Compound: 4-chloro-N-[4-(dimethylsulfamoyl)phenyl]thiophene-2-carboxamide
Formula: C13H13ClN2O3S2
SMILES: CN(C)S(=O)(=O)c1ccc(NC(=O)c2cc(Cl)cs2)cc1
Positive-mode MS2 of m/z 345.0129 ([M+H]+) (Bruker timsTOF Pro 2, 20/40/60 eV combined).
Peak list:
strong (>30%): 144.952 235.994 299.955
medium (5-30%): 93.034 172.023 173.030 251.988 345.013
